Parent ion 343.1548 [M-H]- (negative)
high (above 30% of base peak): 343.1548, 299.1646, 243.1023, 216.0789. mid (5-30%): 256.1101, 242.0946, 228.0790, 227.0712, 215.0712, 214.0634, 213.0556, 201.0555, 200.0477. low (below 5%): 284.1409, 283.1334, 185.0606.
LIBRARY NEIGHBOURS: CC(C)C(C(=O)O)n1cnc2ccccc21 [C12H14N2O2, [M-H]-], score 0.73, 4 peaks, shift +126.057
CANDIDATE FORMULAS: C20H24O5 (-0.9 ppm), C12H26ClFN4O4 (-1.7 ppm), C11H18F2N10O (-3.6 ppm), C9H26ClN8O2P (+4.6 ppm); 28 CHNOPSFCl formulas within 5 ppm
FORMULA: C20H24O5
FRAGMENTS: 299.1646 C19H23O3-, 256.1101 C16H16O3-, 243.1023 C15H15O3-, 242.0946 C15H14O3-, 228.0790 C14H12O3-, 227.0712 C14H11O3-, 216.0789 C13H12O3-, 213.0556 C13H9O3-
NEUTRAL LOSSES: CO2 (carbon dioxide) to 299.1646
CLASS: Lipids and lipid-like molecules > Prenol lipids > Terpene lactones
SMILES: CC(C)c1cc2c(c(O)c1O)C13CCCC(C)(C)C1C(OC3=O)C2=O
NAME: Galdosol
MAIN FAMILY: Lamiaceae
INSTRUMENT: Orbitrap ID-X, MSn scans merged into one pseudo-MS2
COLLISION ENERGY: stepped or merged NCE 20/40/60
